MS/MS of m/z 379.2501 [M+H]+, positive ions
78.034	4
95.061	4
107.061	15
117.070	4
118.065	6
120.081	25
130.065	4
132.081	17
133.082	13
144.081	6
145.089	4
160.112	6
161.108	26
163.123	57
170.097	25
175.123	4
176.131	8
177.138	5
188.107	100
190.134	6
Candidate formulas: C23H30N4O (+2.3 ppm), C16H27FN10 (+6.4 ppm), C17H35FN4O2S (-9.7 ppm); 30 CHNOPSFCl formulas within 10 ppm. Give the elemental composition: C23H30N4O. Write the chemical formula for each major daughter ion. 188.107 C12H14NO+, 176.131 C11H16N2+, 170.097 C12H12N+, 163.123 C10H15N2+, 161.108 C10H13N2+, 132.081 C9H10N+, 120.081 C8H10N+, 107.061 C6H7N2+. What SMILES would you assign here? CC(NCc1ccnc(N2CCCCC2)c1)c1ccc(N2CCCC2=O)cc1. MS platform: Bruker timsTOF Pro 2. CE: 60 eV. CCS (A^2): 186.9.
